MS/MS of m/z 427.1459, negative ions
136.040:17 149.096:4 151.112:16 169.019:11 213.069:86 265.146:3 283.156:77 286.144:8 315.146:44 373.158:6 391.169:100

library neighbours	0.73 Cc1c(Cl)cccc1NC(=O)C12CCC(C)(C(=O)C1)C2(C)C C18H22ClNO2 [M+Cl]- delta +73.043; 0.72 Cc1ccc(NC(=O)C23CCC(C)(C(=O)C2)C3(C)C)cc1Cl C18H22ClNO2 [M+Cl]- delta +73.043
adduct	[M+Cl]-
neutral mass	392.1770
formula	C20H28N2O4S
fragments	391.169 C20H27N2O4S-, 373.158 C20H25N2O3S-, 151.112 C10H15O-
rdbe	8
groups	amide, ketone, sulfonamide, benzene ring
smiles	Cc1ccc(S(=O)(=O)N(C)C)cc1NC(=O)C12CCC(C)(C(=O)C1)C2(C)C
instrument	Orbitrap ID-X
collision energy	NCE 60
